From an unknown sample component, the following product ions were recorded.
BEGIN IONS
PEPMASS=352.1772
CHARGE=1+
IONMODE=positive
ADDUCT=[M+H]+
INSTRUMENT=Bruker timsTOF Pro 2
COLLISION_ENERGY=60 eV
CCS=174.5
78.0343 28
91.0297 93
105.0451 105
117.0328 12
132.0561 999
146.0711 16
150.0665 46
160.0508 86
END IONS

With [M+H]+ as the ion type, we get M = 352.1772 - 1.0073 = 351.1699.
At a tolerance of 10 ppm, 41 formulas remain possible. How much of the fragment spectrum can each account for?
C19H21N5O2 +1.1 ppm, 100%
C16H22FN5O3 -2.1 ppm, 100%
C14H22ClN9 +3.6 ppm, 100%
C17H20F3N5 +8.1 ppm, 100%
C14H19F2N9 -9.2 ppm, 100%
Fragment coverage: C19H21N5O2 equals C14H22ClN9. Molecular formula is C19H21N5O2 (+1.1 ppm, RDBE 12).
Here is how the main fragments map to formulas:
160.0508 C8H6N3O+, loss of C11H16N2O
132.0561 C7H6N3+, loss of C12H16N2O2
105.0451 C6H5N2+, loss of C13H17N3O2
Annotation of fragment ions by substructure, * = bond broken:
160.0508 *C(=O)c1ccnc2c1ncn2C
132.0561 *c1ccnc2c1ncn2C
The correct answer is dimethyl[(4-{3-methyl-3H-imidazo[4,5-b]pyridine-7-carbonyl}-3,4-dihydro-2H-1,4-benzoxazin-2-yl)methyl]amine, C19H21N5O2, SMILES CN(C)CC1CN(C(=O)c2ccnc3c2ncn3C)c2ccccc2O1.
